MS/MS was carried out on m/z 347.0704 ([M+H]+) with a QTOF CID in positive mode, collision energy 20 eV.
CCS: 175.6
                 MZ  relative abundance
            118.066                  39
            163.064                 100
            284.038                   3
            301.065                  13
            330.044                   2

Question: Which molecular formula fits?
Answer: C16H14N2O5S
Question: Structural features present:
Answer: carboxylic acid; amide; aniline nitrogen; sulfonamide; benzene ring
Question: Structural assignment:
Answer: NC(=O)c1cccc(S(=O)(=O)N2c3ccccc3CC2C(=O)O)c1
